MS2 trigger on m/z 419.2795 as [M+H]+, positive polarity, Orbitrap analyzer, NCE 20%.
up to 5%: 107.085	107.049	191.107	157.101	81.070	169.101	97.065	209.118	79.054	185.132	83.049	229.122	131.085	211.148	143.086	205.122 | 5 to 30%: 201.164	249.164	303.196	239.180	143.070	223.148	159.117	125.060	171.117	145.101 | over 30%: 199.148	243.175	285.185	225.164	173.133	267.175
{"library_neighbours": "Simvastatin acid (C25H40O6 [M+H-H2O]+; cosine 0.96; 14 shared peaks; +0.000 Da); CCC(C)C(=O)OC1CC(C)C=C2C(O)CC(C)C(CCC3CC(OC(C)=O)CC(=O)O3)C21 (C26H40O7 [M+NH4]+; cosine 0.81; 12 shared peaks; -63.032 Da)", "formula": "C25H38O5", "fragments": "285.185 C19H25O2+; 267.175 C19H23O+; 249.164 C19H21+; 243.175 C17H23O+; 225.164 C17H21+; 201.164 C15H21+; 199.148 C15H19+; 173.133 C13H17+", "class": "Organoheterocyclic compounds > Lactones", "np_class": "Polyketides / Cyclic polyketides", "name": "simvastatin", "smiles": "CCC(C)(C)C(=O)OC1CC(C)C=C2C=CC(C)C(CCC3CC(O)CC(=O)O3)C21"}
